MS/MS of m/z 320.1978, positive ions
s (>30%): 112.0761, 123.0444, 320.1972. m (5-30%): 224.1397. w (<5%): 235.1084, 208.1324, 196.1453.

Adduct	[M+H]+
Neutral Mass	319.1896
Formula	C17H25N3O3
Fragments	224.1397 C11H18N3O2+, 123.0444 C7H7O2+, 112.0761 C6H10NO+
Rdbe	7
Smiles	Cc1cc(C(=O)N2CCN(C(=O)N3CCCCC3)CC2)c(C)o1
Instrument	Bruker timsTOF Pro 2
Collision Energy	20 eV
Ccs	172.1
